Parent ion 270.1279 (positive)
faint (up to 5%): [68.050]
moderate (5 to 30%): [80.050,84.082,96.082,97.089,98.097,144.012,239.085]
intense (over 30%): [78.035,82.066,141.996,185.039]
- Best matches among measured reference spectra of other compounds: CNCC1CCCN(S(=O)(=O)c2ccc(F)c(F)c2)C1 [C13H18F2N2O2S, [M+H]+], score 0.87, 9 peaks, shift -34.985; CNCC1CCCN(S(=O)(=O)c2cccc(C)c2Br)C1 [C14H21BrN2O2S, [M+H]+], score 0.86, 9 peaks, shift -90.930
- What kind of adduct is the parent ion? [M+H]+
- what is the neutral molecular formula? C12H19N3O2S
- Tentative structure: S(=O)(=O)(c1cccnc1)N1CCCC(CNC)C1
- Instrument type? Bruker timsTOF Pro 2
- Energy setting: 40 eV
